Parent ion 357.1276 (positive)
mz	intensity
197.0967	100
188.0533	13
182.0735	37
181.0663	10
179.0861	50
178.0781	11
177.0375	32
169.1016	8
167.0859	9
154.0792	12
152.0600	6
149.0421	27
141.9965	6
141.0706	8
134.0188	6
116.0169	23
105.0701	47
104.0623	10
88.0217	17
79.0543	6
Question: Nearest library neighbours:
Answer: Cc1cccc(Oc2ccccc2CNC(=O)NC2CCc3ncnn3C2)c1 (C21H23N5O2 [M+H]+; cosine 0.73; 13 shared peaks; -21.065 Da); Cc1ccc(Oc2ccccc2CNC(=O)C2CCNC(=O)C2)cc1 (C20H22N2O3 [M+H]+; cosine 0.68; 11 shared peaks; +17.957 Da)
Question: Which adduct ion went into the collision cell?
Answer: [M+H]+
Question: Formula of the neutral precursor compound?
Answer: C19H20N2O3S
Question: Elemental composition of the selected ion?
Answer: C19H21N2O3S+
Question: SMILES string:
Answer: c1cc(CNC(=O)CN2CSCC2=O)cc(COc2ccccc2)c1
Question: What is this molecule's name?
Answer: 2-(4-oxo-1,3-thiazolidin-3-yl)-N-{[3-(phenoxymethyl)phenyl]methyl}acetamide
Question: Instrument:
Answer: Bruker timsTOF Pro 2
Question: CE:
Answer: 40 eV
Question: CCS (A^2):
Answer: 179.7
